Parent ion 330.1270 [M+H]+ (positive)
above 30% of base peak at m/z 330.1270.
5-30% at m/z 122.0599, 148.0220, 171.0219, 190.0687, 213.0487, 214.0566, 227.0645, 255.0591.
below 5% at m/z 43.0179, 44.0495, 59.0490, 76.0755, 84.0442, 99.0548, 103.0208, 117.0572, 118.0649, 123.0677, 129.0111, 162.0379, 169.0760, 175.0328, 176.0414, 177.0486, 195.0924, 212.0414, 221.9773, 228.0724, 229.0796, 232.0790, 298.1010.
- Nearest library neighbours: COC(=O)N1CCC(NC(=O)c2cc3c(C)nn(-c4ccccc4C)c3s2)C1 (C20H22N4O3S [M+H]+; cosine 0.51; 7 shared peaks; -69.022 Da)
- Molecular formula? C17H19N3O2S
- Peak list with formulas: 298.1010 C16H16N3OS+; 255.0591 C14H11N2OS+; 227.0645 C13H11N2S+; 214.0566 C12H10N2S+; 213.0487 C12H9N2S+; 84.0442 C4H6NO+; 59.0490 C3H7O+; 44.0495 C2H6N+
- Which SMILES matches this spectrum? COCCNC(=O)CCc1csc2nc(-c3ccccc3)cn12
- Instrument: Orbitrap ID-X
- Collision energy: stepped or merged NCE 20/45/60
